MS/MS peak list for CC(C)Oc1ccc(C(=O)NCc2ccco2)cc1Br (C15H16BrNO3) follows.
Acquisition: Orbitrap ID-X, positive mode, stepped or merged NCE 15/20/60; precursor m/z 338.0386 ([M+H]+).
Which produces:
30-100%: 81.0330,198.9384,240.9858. 5-30%: 53.0382. 0-5%: 142.9483,270.0126,338.0385.
